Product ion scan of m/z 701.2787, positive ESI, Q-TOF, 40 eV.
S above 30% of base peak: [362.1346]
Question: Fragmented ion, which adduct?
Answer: [2M+Na]+
Question: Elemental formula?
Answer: C16H17N7O2
Question: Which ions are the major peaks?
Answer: 362.1346 C16H17N7NaO2+
